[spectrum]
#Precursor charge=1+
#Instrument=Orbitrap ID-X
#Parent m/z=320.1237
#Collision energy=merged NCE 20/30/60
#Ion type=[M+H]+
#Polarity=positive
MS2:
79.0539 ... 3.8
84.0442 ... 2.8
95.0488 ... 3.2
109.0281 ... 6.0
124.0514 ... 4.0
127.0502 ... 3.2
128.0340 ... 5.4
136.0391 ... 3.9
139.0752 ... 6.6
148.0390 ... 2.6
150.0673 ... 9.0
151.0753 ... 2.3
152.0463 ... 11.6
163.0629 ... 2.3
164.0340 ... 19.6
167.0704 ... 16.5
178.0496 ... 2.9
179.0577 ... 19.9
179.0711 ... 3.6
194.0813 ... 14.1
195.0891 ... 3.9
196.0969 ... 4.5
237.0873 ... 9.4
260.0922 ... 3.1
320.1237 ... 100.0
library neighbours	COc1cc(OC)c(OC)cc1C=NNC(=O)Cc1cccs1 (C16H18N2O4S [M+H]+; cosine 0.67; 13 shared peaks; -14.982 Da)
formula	C15H17N3O5
fragments	237.0873 C11H13N2O4+; 194.0813 C10H12NO3+; 179.0577 C9H9NO3+; 167.0704 C9H11O3+; 150.0673 C9H10O2+
groups	amide; methoxy; benzene ring
smiles	COc1cc(OC)c(OC)cc1C=NNC(=O)c1cc(C)on1
name	5-methyl-N'-(2,4,5-trimethoxybenzylidene)-3-isoxazolecarbohydrazide
